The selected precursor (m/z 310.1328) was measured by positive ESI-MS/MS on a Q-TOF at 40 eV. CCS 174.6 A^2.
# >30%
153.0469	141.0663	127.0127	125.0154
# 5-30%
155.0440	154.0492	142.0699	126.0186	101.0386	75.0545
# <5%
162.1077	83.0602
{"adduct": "[M+H]+", "neutral_mass": "309.1244", "precursor_ion": "C15H21ClN3O2+", "fragments": "153.0469 C9H10Cl+; 141.0663 C6H9N2O2+; 125.0154 C7H6Cl+", "diagnostic_ions": "125.0154 = chlorobenzyl", "formula": "C15H20ClN3O2", "rdbe": "7", "groups": "amide; secondary amine; urea; benzene ring; aryl chloride", "smiles": "CC(C)(NCC(=O)NC(=O)NC1CC1)c1cccc(Cl)c1", "name": "1-(2-{[2-(3-chlorophenyl)propan-2-yl]amino}acetyl)-3-cyclopropylurea"}
